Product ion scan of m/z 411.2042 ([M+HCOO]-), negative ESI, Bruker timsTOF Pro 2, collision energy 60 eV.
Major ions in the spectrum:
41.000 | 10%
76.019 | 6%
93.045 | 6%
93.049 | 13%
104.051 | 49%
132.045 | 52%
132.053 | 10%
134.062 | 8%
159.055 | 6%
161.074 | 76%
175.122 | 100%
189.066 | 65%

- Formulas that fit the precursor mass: C21H26N4O2 (+1.1 ppm), C18H27FN4O3 (-2.0 ppm), C20H30O6 (+4.8 ppm), C21H31FO2S (+8.5 ppm); 42 CHNOPSFCl formulas within 10 ppm
- State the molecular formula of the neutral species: C21H26N4O2
- What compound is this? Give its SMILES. c1cc(N2CCC(C)CC2)ncc1C(=O)NCc1cccc(C(=O)NC)c1
